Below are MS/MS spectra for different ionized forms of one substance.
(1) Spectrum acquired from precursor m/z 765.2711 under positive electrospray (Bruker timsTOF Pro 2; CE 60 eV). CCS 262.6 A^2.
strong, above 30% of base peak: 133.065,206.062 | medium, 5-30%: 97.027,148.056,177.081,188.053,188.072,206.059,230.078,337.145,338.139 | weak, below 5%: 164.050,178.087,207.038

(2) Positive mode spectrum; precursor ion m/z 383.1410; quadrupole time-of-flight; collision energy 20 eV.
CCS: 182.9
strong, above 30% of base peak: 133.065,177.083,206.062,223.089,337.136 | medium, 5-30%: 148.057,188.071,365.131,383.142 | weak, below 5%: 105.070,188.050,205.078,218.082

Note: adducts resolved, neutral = 382.1319 from 765.2711 as [2M+H]+; 382.1337 from 383.1410 as [M+H]+.
What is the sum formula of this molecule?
C21H19FN2O4
Label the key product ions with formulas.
from the [M+H]+ precursor, 365.131 C21H18FN2O3+, 337.136 C20H18FN2O2+, 223.089 C11H12FN2O2+, 206.062 C11H9FNO2+, 177.083 C10H10FN2+
Proposed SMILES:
O=C(O)C(Cc1c[nH]c2cc(F)ccc12)NC(=O)C1CCOc2ccccc21
